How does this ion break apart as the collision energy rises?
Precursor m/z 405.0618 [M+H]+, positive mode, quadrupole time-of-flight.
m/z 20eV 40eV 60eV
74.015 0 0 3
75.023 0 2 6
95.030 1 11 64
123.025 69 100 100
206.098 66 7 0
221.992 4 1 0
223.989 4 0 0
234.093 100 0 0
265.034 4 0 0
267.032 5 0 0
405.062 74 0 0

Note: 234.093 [C13H13FNO2+] is the top peak at low CE, replaced by 123.025 [C7H4FO+] once the energy is high.
{"fragments": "234.093 C13H13FNO2+; 206.098 C12H13FNO+; 123.025 C7H4FO+; 95.030 C6H4F+", "formula": "C19H18BrFN2O2", "smiles": "c1(F)ccc(C(=O)N2CCC(C(=O)Nc3cccc(Br)c3)CC2)cc1", "name": "N-(3-bromophenyl)-1-(4-fluorobenzoyl)piperidine-4-carboxamide"}
